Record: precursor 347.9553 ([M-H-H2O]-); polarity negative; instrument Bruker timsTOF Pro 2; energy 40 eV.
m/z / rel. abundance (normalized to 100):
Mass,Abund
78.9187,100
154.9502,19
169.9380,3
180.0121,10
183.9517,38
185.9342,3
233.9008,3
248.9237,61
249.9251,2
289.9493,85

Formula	C11H14BrNO6S
Smiles	COc1ccc(S(=O)(=O)NC(CCO)C(=O)O)cc1Br
Name	(2R)-2-(3-bromo-4-methoxybenzenesulfonamido)-4-hydroxybutanoic acid
